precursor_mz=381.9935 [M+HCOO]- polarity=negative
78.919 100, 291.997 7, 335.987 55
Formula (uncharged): C14H12BrNO4
Precursor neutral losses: CH2O2 (formic acid from the adduct) to 335.987
Any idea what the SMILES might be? c1(NC(=O)CCc2ccco2)cc(Br)cc(C(=O)O)c1
Instrument: Orbitrap ID-X, MSn scans merged into one pseudo-MS2
Which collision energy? merged NCE 15/20/40/60
